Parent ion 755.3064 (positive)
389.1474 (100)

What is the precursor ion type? [2M+Na]+
Which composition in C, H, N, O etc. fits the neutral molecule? C21H22N2O4
Instrument: Bruker timsTOF Pro 2
Collision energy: 20 eV
CCS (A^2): 275.8
